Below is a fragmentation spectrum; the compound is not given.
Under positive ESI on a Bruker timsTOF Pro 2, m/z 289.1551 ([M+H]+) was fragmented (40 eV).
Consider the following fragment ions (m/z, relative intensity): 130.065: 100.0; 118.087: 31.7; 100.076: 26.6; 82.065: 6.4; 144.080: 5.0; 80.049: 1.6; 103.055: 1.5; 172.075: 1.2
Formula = C16H20N2O3
Smiles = O=C(CCc1ccc2[nH]ccc2c1)N1CC(O)CC1CO
